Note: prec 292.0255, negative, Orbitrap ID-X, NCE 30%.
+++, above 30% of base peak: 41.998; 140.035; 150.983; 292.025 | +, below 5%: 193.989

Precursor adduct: [M-H]-. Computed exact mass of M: 293.0333. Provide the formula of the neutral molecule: C11H10F3NO3S. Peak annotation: 150.983 C5H2F3S-, 41.998 CNO-. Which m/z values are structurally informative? 41.998 = cyanate. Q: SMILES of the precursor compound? O=C(NCC1(C(=O)O)CC1)c1cscc1C(F)(F)F. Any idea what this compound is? 1-({[4-(trifluoromethyl)thiophen-3-yl]formamido}methyl)cyclopropane-1-carboxylic acid.
